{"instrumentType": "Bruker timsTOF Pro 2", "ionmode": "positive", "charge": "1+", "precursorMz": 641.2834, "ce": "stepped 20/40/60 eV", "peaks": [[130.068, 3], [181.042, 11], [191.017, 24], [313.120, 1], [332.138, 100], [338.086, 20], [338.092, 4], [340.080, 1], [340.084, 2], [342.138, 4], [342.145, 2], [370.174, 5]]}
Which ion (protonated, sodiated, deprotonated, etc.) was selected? [2M+Na]+. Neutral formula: C18H19N3O2. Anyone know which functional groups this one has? alcohol; benzene ring; pyrazole. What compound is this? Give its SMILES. Cc1ccc(-c2cnc(Cn3ncc4c3CC(O)CC4)o2)cc1. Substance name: 1-{[5-(4-methylphenyl)-1,3-oxazol-2-yl]methyl}-4,5,6,7-tetrahydro-1H-indazol-6-ol.
